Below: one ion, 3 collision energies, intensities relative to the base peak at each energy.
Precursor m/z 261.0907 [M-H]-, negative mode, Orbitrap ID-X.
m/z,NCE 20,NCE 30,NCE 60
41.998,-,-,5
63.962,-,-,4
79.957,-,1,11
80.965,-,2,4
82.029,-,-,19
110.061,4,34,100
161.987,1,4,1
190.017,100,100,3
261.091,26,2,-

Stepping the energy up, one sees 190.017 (C6H8NO4S-) lose its lead to 110.061 (C6H8NO-).
{"formula": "C10H18N2O4S", "smiles": "O=C(O)C1CCC(NS(=O)(=O)N2CCCC2)C1"}
